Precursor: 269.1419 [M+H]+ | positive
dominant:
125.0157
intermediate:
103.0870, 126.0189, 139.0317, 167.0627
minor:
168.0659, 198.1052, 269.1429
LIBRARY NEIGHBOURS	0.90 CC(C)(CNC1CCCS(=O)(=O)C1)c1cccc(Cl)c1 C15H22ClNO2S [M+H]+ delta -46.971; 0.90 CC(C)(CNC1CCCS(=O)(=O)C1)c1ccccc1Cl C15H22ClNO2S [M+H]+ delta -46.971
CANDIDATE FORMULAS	C14H21ClN2O (+1.4 ppm), C11H22ClFN2O2 (-2.8 ppm), C13H26Cl2O (-5.4 ppm), C11H21FO6 (+9.0 ppm); 17 CHNOPSFCl formulas within 10 ppm
FORMULA	C14H21ClN2O
GROUPS	amide, primary amine, benzene ring, aryl chloride
SMILES	CC(N)C(=O)N(C)C(c1ccccc1Cl)C(C)C
INSTRUMENT	Bruker timsTOF Pro 2
COLLISION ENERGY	20 eV
CCS	158.9
